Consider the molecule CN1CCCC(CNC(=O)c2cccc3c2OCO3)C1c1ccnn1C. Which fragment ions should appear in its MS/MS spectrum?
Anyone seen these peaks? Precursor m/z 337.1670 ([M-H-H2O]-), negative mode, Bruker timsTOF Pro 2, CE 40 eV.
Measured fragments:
92.038 / 0.05 [C5H4N2-]; 93.046 / 0.09 [C5H5N2-]; 136.088 / 0.02 [C7H10N3-]; 149.060 / 0.21; 164.083 / 1.00 [C8H10N3O-]
Ion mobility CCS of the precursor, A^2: 195.0
